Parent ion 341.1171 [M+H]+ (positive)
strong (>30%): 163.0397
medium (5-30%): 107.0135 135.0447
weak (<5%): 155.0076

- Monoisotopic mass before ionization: 340.1093
- Which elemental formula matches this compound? C15H20N2O5S
- Assign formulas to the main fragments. 163.0397 C9H7O3+; 135.0447 C8H7O2+; 107.0135 C6H3O2+
- To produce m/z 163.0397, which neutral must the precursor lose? C6H14N2O2S
- Which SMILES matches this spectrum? CS(=O)(=O)NC1CCN(C(=O)c2ccc3c(c2)OCCO3)CC1
- Which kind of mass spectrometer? Bruker timsTOF Pro 2
- Which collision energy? 40 eV
- CCS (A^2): 181.7
